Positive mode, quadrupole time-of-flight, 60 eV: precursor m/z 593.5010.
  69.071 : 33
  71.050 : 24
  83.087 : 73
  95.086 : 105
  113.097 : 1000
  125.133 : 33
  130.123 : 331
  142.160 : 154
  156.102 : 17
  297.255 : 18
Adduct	[2M+H]+
Neutral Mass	296.2464
Formula	C17H32N2O2
Fragments	142.160 C9H20N+, 130.123 C7H16NO+, 113.097 C7H13O+, 95.086 C7H11+, 83.087 C6H11+
Smiles	CC1CC(C)CC(CNC(=O)NCC2CCOCC2C)C1
Name	3-[(3,5-dimethylcyclohexyl)methyl]-1-[(3-methyloxan-4-yl)methyl]urea
